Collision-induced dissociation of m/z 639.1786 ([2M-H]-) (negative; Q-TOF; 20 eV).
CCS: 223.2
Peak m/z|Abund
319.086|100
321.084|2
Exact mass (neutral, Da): 320.0928. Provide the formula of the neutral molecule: C16H17ClN2O3. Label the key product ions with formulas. 319.086 C16H16ClN2O3-.
